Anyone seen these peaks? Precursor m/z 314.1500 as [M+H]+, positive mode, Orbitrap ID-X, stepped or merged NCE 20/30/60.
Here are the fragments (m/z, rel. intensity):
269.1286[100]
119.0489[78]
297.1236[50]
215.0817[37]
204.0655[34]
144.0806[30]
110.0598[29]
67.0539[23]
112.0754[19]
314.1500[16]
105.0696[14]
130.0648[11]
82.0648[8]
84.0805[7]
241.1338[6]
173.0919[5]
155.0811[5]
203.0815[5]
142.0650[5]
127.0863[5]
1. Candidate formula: C17H19N3O3
2. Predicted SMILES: Cc1ccc(-c2cc(C(=O)N3CCC(C(N)=O)CC3)no2)cc1
